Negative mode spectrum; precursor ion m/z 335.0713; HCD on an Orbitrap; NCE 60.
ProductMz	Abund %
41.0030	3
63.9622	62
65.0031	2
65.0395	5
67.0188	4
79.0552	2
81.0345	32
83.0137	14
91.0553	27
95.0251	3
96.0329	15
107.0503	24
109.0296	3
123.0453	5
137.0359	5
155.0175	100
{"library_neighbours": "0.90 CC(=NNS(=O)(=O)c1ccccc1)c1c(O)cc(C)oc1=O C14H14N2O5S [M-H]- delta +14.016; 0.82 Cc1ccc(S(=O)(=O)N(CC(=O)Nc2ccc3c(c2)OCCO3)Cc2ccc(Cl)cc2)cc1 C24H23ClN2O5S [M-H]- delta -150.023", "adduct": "[M-H]-", "formula": "C15H16N2O5S", "precursor_ion": "C15H15N2O5S-", "groups": "ketone, sulfonamide, benzene ring", "smiles": "CC(=O)c1c(NNS(=O)(=O)c2ccc(C)cc2)oc(C)cc1=O", "name": "N'-(3-acetyl-4-hydroxy-6-methyl-2H-pyran-2-ylidene)-4-methylbenzenesulfonohydrazide"}
